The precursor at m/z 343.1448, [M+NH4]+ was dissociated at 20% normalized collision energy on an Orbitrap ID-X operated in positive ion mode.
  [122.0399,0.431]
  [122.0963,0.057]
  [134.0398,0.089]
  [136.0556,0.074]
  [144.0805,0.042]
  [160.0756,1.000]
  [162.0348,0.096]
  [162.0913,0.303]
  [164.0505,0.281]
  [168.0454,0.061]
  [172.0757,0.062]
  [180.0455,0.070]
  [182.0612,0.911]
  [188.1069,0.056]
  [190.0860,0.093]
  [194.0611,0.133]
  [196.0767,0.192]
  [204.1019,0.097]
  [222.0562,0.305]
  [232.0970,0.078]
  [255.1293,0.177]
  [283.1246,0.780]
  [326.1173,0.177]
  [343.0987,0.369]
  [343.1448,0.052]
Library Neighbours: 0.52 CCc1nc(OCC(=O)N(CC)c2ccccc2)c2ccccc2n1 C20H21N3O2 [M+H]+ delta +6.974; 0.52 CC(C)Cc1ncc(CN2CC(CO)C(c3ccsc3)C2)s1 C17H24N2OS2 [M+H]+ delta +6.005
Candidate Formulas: C11H20FN3O5S (+0.6 ppm), C19H16FNO3 (-1.4 ppm), C13H17FN5O2P (+1.8 ppm), C14H25ClFNS2 (+2.7 ppm), C14H19N3O4S (+4.1 ppm); 29 CHNOPSFCl formulas within 5 ppm
Formula: C14H19N3O4S
Neutral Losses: H3N (ammonia from the adduct) to 326.1173
Rdbe: 7
Name: 1-{[5-(5-ETHYL-1,3,4-OXADIAZOL-2-YL)FURAN-2-YL]SULFONYL}-3-METHYLPIPERIDINE
Smiles: CCc1nnc(-c2ccc(S(=O)(=O)N3CCCC(C)C3)o2)o1
